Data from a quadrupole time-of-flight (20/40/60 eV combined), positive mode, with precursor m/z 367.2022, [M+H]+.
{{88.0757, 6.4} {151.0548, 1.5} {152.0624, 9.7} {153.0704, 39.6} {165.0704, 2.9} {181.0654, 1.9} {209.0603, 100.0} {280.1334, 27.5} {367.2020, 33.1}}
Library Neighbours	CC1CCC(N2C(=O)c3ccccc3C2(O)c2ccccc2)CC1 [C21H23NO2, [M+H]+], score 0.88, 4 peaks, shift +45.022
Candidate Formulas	C22H26N2O3 (+1.6 ppm), C17H35ClN2S2 (+5.2 ppm), C20H25F3N2O (+8.3 ppm); 51 CHNOPSFCl formulas within 10 ppm
Formula	C22H26N2O3
Smiles	Cc1c(C(=O)NCC(C)(C)N2CCOCC2)oc2c1ccc1ccccc12
